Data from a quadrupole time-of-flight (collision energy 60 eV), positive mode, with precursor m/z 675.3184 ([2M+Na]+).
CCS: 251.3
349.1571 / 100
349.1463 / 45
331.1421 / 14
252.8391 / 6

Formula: C19H22N2O3
Fragments: 331.1421 C19H20N2NaO2+
Rdbe: 10
